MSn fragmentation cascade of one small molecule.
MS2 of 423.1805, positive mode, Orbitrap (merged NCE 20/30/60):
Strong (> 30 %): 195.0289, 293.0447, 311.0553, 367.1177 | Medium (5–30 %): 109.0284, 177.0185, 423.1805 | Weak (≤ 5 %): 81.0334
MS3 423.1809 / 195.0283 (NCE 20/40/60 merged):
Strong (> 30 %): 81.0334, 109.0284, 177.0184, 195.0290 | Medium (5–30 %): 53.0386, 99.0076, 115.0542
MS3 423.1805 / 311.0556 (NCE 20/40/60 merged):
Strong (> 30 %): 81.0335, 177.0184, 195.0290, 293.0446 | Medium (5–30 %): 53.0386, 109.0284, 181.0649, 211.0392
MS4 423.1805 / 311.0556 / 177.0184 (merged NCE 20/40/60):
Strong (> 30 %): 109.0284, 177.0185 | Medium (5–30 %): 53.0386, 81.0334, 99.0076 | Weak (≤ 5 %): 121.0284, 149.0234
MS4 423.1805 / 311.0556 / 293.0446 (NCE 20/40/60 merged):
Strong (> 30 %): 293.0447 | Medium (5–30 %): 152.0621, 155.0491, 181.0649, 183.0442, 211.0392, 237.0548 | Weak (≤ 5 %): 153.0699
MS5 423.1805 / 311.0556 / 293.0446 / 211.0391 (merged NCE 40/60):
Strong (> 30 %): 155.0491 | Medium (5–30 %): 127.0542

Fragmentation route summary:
C25H27O6+, minus C8H16 gives C17H11O6+, minus H2O gives C17H9O5+
{"adduct": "[M+H]+", "formula": "C25H26O6", "class": "Phenylpropanoids and polyketides > Isoflavonoids > Isoflavans", "np_class": "Shikimates and Phenylpropanoids; Isoflavonoids", "smiles": "CC(C)=CCc1c(O)c(CC=C(C)C)c2occ(-c3ccc(O)cc3O)c(=O)c2c1O", "name": "8-prenylluteone", "main_family": "Fabaceae"}
